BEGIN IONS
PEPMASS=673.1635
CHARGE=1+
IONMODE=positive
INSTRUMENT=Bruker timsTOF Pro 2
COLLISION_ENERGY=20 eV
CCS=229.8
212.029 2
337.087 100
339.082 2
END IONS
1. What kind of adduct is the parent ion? [2M+H]+
2. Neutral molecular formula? C15H14ClFN4O2
